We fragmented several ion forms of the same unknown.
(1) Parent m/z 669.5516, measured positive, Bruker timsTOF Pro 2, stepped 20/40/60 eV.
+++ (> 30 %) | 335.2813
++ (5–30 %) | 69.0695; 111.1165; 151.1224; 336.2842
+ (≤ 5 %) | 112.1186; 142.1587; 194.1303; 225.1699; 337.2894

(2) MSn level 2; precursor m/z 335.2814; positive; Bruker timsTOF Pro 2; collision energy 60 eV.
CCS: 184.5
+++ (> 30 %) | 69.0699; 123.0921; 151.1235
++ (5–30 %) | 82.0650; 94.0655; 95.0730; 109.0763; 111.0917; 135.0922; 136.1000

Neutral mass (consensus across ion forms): 334.2722 from 669.5516 as [2M+H]+, 334.2741 from 335.2814 as [M+H]+
FORMULA: C19H34N4O
FRAGMENTS: from the [M+H]+ precursor, 151.1235 C9H15N2+; 123.0921 C7H11N2+; 109.0763 C6H9N2+; 95.0730 C6H9N+; 69.0699 C5H9+
SMILES: Cc1nn(C)c(C)c1CC(C)NC(=O)N(C)C(C)C1CCCCC1
